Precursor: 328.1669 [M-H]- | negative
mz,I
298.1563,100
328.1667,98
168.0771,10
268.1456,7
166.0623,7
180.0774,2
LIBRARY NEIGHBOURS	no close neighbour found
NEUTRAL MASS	329.1739
CANDIDATE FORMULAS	C10H25ClFN7O2 (-0.2 ppm), C9H25FN7O3P (+0.4 ppm), C18H23N3O3 (+0.7 ppm), C14H27F3NO2P (+3.1 ppm), C14H19N9O (+8.9 ppm); 35 CHNOPSFCl formulas within 10 ppm
FORMULA	C18H23N3O3
SMILES	COCc1nc(O)cc(N2CCC(CO)(c3ccccc3)CC2)n1
INSTRUMENT	Bruker timsTOF Pro 2
COLLISION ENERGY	stepped 20/40/60 eV
CCS	188.6
